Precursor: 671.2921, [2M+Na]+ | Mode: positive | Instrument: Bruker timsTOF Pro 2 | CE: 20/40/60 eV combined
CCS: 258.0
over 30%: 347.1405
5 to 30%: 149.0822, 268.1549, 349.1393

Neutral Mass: 324.1508
Formula: C16H24N2O3S
Precursor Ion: C32H48N4NaO6S2+
